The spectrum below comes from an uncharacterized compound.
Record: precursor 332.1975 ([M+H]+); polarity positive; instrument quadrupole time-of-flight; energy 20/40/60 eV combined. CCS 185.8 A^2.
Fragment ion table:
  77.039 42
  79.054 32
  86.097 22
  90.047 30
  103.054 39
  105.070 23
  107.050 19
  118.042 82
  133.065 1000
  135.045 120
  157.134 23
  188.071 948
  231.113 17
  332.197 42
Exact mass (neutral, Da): 331.1896. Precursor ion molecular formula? C18H26N3O3+. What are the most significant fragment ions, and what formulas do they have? 188.071 C11H10NO2+, 79.054 C6H7+, 77.039 C6H5+. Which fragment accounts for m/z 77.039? C6H5+. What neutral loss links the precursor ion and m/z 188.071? C7H16N2O. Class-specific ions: 77.039 = phenyl. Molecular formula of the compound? C18H25N3O3. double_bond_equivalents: 8. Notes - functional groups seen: amide, methoxy, tertiary amine, benzene ring. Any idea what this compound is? N,N-diethyl-2-({[5-(4-methoxyphenyl)-1,3-oxazol-2-yl]methyl}(methyl)amino)acetamide. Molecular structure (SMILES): CCN(CC)C(=O)CN(C)Cc1ncc(-c2ccc(OC)cc2)o1.
